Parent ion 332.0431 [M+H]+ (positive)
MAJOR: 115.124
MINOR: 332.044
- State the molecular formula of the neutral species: C12H18BrN3OS
- Annotated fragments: 115.124 C6H15N2+
- Detected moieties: tertiary amine, urea, thiophene, aryl bromide
- 2D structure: CN1CCCN(C(=O)NCc2cc(Br)cs2)CC1
- Which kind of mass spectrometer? Bruker timsTOF Pro 2
- CE: 20 eV
- Collision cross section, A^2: 162.7
